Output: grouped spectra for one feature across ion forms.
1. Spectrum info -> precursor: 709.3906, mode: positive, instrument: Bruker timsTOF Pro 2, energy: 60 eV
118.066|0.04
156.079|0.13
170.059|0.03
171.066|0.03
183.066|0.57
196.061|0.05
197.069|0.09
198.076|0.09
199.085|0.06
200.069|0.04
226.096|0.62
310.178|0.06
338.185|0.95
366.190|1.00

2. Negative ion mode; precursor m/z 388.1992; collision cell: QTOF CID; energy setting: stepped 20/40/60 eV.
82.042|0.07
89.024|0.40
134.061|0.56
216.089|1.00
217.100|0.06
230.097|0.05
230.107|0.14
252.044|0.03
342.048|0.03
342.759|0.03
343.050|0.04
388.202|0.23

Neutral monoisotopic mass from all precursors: 343.2007 from 709.3906 as [2M+Na]+, 343.2010 from 388.1992 as [M+HCOO]-.
formula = C18H25N5O2
fragments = from the [M+HCOO]- precursor, 230.107 C11H12N5O-; 216.089 C10H10N5O-; 134.061 C8H8NO-; 82.042 C3H4N3-
name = N-({2-[(1-hydroxy-4-methylcyclohexyl)methyl]-2H-1,2,3,4-tetrazol-5-yl}methyl)-N-methylbenzamide
smiles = n1nc(CN(C)C(=O)c2ccccc2)nn1CC1(O)CCC(C)CC1
